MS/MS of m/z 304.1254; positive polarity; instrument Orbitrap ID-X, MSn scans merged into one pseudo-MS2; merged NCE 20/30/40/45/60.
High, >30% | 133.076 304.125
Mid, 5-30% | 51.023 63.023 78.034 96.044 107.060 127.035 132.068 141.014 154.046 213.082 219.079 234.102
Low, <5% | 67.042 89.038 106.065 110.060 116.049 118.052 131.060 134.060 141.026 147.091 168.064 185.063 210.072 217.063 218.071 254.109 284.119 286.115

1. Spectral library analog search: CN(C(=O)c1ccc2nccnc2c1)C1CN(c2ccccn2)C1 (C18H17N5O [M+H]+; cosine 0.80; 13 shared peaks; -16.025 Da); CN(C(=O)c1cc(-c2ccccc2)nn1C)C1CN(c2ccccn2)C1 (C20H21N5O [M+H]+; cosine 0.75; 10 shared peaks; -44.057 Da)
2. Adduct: [M+H]+
3. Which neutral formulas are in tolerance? C16H15F2N3O (-0.6 ppm), C11H21N5OS2 (-2.1 ppm), C13H22ClN3OS (+3.0 ppm), C11H15F6N3 (+3.7 ppm), C8H22N3O7P (-4.7 ppm); 18 CHNOPSFCl formulas within 5 ppm
4. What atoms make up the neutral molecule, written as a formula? C16H15F2N3O
5. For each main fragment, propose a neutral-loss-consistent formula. 234.102 C15H12N3+, 133.076 C8H9N2+, 96.044 C5H6NO+
6. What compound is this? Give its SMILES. CN(C(=O)c1c(F)cccc1F)C1CN(c2ccccn2)C1
